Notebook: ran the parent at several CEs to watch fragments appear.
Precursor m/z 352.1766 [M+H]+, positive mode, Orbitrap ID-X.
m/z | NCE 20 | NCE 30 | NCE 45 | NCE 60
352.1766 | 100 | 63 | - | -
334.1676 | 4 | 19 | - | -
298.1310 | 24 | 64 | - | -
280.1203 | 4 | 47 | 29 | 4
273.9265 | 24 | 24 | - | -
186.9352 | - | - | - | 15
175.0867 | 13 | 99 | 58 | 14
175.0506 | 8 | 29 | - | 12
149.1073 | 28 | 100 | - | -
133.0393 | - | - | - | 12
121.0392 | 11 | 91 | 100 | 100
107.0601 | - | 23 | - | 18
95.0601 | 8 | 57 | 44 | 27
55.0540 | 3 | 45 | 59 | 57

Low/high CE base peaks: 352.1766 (C19H22N5O2+) / 121.0392 (C6H5N2O+).
- Main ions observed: 334.1676 C19H20N5O+; 298.1310 C15H16N5O2+; 280.1203 C15H14N5O+; 175.0867 C10H11N2O+; 175.0506 C9H7N2O2+; 149.1073 C9H13N2+; 133.0393 C7H5N2O+; 121.0392 C6H5N2O+
- Which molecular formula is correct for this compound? C19H21N5O2
- Which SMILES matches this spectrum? C(=O)(Nc1n[nH]c(-c2ccc(C)o2)c1C)c1ccc(NCC2CC2)nc1
